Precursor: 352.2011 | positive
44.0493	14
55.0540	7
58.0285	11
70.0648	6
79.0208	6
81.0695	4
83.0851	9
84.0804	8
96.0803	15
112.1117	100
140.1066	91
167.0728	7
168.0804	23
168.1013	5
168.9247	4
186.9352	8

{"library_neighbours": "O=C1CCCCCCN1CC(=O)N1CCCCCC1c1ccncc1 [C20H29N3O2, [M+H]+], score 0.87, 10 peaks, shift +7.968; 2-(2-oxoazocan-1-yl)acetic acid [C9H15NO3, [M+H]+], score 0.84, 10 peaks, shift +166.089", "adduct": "[M+H]+", "candidate_formulas": "C13H29N5O4S (-0.6 ppm), C21H25N3O2 (-2.4 ppm), C15H30ClN3O4 (+3.8 ppm), C19H24F3N3 (+4.5 ppm); 15 CHNOPSFCl formulas within 5 ppm", "formula": "C21H25N3O2", "fragments": "168.0804 C12H10N+; 140.1066 C8H14NO+; 112.1117 C7H14N+; 96.0803 C6H10N+; 44.0493 C2H6N+", "smiles": "O=C1CCCCCCN1CC(=O)NC(c1ccccc1)c1ccccn1", "instrument": "Orbitrap ID-X", "collision_energy": "NCE 60%"}
